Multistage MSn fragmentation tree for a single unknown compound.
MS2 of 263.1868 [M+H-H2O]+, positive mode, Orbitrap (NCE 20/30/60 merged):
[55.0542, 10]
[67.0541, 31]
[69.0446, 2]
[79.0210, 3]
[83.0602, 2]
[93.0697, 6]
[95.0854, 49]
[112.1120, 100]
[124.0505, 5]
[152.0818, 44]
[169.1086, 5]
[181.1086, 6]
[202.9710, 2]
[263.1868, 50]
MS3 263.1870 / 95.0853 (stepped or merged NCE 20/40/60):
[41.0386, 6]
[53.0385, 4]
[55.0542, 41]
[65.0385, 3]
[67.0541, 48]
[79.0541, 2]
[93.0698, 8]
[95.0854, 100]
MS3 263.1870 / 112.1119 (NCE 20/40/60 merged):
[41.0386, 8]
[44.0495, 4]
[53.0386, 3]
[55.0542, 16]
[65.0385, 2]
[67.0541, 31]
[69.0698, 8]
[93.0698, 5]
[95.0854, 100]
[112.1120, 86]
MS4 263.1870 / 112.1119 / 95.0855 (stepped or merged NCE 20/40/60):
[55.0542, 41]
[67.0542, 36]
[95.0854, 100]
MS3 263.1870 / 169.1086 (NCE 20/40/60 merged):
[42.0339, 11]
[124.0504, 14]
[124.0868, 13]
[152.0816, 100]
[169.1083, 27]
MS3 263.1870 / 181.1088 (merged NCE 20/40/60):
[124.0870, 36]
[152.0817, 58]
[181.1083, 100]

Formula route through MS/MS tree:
C14H23N4O+, minus C7H12N4O gives C7H11+
C14H23N4O+, minus C7H9N3O gives C7H14N+, minus H3N gives C7H11+
C14H23N4O+, minus C7H10 gives C7H13N4O+
C14H23N4O+, minus C6H10 gives C8H13N4O+
What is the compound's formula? C14H24N4O2. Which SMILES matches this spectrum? CCc1nn(C)cc1NC(=O)NCC1(O)CCCCC1.
